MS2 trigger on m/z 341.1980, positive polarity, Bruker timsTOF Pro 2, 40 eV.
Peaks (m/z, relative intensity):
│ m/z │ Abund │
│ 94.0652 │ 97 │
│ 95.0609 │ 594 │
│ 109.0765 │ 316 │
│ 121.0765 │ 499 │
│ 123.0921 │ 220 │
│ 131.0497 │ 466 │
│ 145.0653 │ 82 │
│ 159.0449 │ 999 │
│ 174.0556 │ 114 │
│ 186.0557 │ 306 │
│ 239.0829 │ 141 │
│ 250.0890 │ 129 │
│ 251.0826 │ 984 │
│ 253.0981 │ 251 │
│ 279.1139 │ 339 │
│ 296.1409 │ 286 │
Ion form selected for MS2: [M+H]+
Assigned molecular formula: C19H24N4O2
Canonical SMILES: Cc1[nH]ncc1CCCNC(=O)c1oc2ccccc2c1CN(C)C
